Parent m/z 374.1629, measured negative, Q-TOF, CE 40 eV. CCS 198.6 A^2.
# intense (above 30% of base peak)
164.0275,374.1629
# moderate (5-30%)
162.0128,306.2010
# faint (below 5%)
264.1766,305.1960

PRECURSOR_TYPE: [M-H]-
Determine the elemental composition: C20H26ClN3O2
Determine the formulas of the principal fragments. 164.0275 C9H7ClN-; 162.0128 C9H5ClN-
Suggested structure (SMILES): O=C(Cc1c[nH]c2cc(Cl)ccc12)NC1CCN(CC2CCOC2)CC1
